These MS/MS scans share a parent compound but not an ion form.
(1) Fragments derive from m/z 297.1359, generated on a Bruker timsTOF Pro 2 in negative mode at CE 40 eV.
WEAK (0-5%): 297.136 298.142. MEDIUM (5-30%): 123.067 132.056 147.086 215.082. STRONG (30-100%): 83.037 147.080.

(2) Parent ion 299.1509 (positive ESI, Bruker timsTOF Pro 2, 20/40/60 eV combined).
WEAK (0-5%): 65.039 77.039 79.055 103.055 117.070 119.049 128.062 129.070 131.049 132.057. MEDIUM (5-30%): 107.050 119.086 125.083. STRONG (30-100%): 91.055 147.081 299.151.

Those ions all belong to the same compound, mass 298.1432 from 297.1359 as [M-H]-; 298.1436 from 299.1509 as [M+H]+.
Formula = C16H18N4O2
Fragments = from the [M+H]+ precursor, 147.081 C10H11O+; 125.083 C5H9N4+; 119.086 C9H11+; 107.050 C7H7O+; 91.055 C7H7+
Smiles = CC1(C(=O)Nc2nncn2C2CC2)CCOc2ccccc21
Name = N-(4-cyclopropyl-4H-1,2,4-triazol-3-yl)-4-methyl-3,4-dihydro-2H-1-benzopyran-4-carboxamide
